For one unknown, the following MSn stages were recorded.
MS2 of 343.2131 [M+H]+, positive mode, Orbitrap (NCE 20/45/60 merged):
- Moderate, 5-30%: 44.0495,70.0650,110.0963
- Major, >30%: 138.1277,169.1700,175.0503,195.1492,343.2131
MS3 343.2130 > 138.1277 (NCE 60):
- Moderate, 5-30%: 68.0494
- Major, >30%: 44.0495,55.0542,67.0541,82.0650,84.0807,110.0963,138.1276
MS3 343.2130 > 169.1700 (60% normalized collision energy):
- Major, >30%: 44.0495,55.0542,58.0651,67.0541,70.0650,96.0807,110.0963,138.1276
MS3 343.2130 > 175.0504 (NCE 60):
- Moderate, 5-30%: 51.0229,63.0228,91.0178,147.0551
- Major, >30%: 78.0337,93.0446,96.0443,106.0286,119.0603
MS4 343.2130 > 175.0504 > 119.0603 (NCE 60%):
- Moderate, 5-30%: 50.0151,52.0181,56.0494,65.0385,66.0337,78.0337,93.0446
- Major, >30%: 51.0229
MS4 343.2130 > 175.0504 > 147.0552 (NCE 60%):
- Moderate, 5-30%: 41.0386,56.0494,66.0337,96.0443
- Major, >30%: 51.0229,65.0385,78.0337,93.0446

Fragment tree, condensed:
C19H27N4O2+ -(C10H11N3O2)-> C9H16N+
C19H27N4O2+ -(C9H6N2O2)-> C10H21N2+
C19H27N4O2+ -(C10H20N2)-> C9H7N2O2+ -(C2O2)-> C7H7N2+
C19H27N4O2+ -(C10H20N2)-> C9H7N2O2+ -(CO)-> C8H7N2O+
1. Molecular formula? C19H26N4O2
2. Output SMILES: Cc1nc2c(NC(=O)N3CCCC4(CCN(C)CC4)C3)cccc2o1
